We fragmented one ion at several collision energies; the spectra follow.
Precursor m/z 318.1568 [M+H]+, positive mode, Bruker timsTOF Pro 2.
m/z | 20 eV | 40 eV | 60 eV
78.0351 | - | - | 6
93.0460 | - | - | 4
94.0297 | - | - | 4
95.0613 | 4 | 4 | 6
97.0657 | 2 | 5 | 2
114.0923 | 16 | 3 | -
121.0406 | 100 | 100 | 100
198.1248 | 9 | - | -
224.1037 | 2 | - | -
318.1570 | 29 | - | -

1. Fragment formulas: 121.0406 C6H5N2O+; 114.0923 C6H12NO+
2. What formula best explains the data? C15H19N5O3
3. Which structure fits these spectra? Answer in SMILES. Cc1noc(C(NC(=O)Nc2cccnc2)C2CCOCC2)n1
